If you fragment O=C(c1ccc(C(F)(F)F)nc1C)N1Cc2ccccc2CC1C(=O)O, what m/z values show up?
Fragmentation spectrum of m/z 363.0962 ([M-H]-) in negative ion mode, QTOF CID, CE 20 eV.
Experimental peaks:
SMALL (up to 5%): 317.089 [C17H12F3N2O-]
MEDIUM (5 to 30%): 130.066 [C9H8N-], 158.061 [C10H8NO-], 160.038 [C7H5F3N-], 291.112 [C16H14F3N2-]
LARGE (over 30%): 319.107 [C17H14F3N2O-], 363.098 [C18H14F3N2O3-]
